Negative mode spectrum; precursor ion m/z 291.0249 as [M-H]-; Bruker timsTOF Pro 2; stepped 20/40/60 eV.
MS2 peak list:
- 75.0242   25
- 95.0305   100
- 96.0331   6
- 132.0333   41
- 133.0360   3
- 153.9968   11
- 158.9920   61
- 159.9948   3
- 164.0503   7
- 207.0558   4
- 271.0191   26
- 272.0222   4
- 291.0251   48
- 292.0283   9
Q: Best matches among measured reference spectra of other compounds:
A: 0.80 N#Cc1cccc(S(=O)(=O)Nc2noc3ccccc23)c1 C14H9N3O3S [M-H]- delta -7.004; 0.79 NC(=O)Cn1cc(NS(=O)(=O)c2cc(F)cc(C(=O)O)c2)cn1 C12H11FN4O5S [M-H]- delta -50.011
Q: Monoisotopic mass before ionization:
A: 292.0318
Q: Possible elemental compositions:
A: C13H9FN2O3S (+1.3 ppm), C11H6F2N6S (-7.2 ppm), C11H9ClN6S (+8.2 ppm), C10H11Cl2FN4O (+9.5 ppm); 68 CHNOPSFCl formulas within 10 ppm
Q: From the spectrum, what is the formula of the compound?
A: C13H9FN2O3S
Q: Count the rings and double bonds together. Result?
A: 10
Q: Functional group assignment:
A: sulfonamide, benzene ring, aryl fluoride
Q: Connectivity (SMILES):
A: O=S(=O)(Nc1noc2ccccc12)c1ccccc1F
Q: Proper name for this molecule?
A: N-(1,2-benzoxazol-3-yl)-2-fluorobenzene-1-sulfonamide
